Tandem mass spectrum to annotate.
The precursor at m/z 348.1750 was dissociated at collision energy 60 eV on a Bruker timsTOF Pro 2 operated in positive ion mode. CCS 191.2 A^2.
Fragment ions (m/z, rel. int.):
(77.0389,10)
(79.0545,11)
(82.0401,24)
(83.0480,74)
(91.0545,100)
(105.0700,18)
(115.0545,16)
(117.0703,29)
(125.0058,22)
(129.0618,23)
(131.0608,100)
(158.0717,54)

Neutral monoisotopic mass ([M+H]+): 348.1750 - 1.0073 = 347.1677 Da
Within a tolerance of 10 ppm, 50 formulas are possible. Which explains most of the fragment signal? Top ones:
C16H30NO3PS -2.0 ppm, 97%
C16H19F2N7 +2.1 ppm, 91%
C18H25N3O2S +2.8 ppm, 100%
C19H26NO3P +7.8 ppm, 91%
Given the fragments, C18H25N3O2S is the most plausible formula (+2.8 ppm; RDBE 8).
Assigned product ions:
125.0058 C6H5OS+, loss of C12H21N3O
117.0703 C9H9+, loss of C9H17N3O2S
115.0545 C9H7+, loss of C9H19N3O2S
105.0700 C8H9+, loss of C10H17N3O2S
91.0545 C7H7+, loss of C11H19N3O2S; benzyl/tropylium
82.0401 C3H4N3+, loss of C15H22O2S
79.0545 C6H7+, loss of C12H19N3O2S
77.0389 C6H5+, loss of C12H21N3O2S; phenyl
The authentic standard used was 4-cyclohexyl-N-[1-(propan-2-yl)-1H-pyrazol-5-yl]benzene-1-sulfonamide, C18H25N3O2S, SMILES CC(C)n1nccc1NS(=O)(=O)c1ccc(C2CCCCC2)cc1.
